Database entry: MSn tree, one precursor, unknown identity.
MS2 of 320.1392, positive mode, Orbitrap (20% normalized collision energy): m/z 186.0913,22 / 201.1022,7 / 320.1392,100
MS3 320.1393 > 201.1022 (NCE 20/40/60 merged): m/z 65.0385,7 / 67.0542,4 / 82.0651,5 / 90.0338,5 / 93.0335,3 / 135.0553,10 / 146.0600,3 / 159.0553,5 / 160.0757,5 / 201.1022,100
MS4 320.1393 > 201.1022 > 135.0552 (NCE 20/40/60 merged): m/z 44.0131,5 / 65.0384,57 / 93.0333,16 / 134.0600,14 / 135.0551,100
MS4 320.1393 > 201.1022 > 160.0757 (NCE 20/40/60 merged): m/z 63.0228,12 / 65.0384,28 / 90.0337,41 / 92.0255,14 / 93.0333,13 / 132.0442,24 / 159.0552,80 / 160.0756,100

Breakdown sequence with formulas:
C19H18N3O2+ -(C7H5NO)-> C12H13N2O+ -(C5H6)-> C7H7N2O+
C19H18N3O2+ -(C7H5NO)-> C12H13N2O+ -(C2H3N)-> C10H10NO+
Adduct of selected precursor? [M+H]+. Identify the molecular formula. C19H17N3O2. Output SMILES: c1ccc2oc(C3CCCN(c4nc5ccccc5o4)C3)nc2c1. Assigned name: 2-[1-(1,3-Benzoxazol-2-yl)piperidin-3-yl]-1,3-benzoxazole.
